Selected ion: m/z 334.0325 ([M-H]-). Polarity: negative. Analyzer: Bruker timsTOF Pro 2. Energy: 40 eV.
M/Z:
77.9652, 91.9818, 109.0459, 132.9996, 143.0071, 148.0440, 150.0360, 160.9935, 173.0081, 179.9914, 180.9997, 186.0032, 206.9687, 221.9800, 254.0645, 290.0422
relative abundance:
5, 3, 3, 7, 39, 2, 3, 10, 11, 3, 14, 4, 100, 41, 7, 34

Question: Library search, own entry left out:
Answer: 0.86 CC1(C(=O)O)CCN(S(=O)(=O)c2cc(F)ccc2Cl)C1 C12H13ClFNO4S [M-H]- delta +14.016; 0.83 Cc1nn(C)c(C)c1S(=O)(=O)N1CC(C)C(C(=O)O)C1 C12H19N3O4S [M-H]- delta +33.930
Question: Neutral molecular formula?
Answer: C13H15ClFNO4S
Question: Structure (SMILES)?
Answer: Cc1cc(S(=O)(=O)N2CC(C)C(C(=O)O)C2)c(Cl)cc1F
